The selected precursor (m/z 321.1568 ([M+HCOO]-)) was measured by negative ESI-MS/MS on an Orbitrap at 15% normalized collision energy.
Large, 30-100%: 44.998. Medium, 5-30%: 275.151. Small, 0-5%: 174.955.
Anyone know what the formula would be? C14H20N4O2. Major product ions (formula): 275.151 C14H19N4O2-. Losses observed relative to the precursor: CH2O2 (formic acid from the adduct) to 275.151. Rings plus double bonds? 7. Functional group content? alcohol, urea, pyrrolidine, pyrazole. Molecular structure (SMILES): N(C(=O)N1CC(O)C2(CC2)C1)c1cnn(CC2CC2)c1.
